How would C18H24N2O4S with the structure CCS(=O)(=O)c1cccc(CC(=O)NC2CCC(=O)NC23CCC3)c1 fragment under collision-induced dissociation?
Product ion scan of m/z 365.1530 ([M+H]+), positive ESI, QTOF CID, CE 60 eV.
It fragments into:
77.040;27  79.055;15  82.066;84  84.082;33  89.039;15
90.047;25  91.055;42  93.071;32  94.066;31  95.086;32
96.081;35  110.061;85  110.097;44  138.092;100  155.017;68
183.048;87
